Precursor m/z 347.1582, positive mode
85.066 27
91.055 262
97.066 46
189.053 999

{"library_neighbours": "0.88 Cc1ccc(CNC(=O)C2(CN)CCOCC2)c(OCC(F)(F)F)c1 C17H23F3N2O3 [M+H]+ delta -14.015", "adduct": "[M+H]+", "candidate_formulas": "C16H21F3N2O3 (+1.4 ppm), C11H22N8O3S (-7.6 ppm), C14H20F6N2O (+8.5 ppm), C14H29ClFO4P (+9.6 ppm); 66 CHNOPSFCl formulas within 10 ppm", "formula": "C16H21F3N2O3", "fragments": "189.053 C9H8F3O+, 97.066 C6H9O+", "smiles": "NCC1(C(=O)NCc2ccccc2OCC(F)(F)F)CCOCC1", "instrument": "Bruker timsTOF Pro 2", "collision_energy": "40 eV", "ccs": "175.8"}
